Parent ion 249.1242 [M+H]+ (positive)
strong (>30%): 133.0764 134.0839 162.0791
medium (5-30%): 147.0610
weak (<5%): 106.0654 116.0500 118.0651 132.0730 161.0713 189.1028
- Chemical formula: C13H16N2O3
- Which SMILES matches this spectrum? COC(=O)C(C)Nc1ccc2c(c1)CC(=O)N2C
- Which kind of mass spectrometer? Bruker timsTOF Pro 2
- CE: 40 eV
- CCS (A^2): 160.8
